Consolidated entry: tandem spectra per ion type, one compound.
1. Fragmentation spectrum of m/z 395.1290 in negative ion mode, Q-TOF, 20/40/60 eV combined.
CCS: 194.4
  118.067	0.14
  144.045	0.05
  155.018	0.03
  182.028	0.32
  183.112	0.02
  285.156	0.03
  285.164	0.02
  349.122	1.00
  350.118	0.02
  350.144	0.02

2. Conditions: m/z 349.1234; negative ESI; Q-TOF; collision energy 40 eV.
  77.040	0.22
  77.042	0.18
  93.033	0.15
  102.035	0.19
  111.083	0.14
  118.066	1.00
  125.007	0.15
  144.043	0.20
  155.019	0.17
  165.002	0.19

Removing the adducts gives 350.1308 from 395.1290 as [M+HCOO]-; 350.1307 from 349.1234 as [M-H]-.
FORMULA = C17H22N2O4S
FRAGMENTS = from the [M+HCOO]- precursor, 349.122 C17H21N2O4S-; 182.028 C8H8NO2S-; 144.045 C9H6NO-; 118.067 C8H8N-
SMILES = C=C(C)C1OCCC1CNC(=O)NC1CS(=O)(=O)c2ccccc21
